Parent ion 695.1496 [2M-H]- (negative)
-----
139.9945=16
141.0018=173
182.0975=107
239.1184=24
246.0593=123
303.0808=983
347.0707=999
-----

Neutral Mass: 348.0780
Formula: C16H16N2O5S
Rdbe: 10
Smiles: CNC(=O)c1ccc(S(=O)(=O)Nc2cccc(CC(=O)O)c2)cc1
Name: 2-{3-[4-(methylcarbamoyl)benzenesulfonamido]phenyl}acetic acid
Instrument: Bruker timsTOF Pro 2
Collision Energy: stepped 20/40/60 eV
Ccs: 235.6
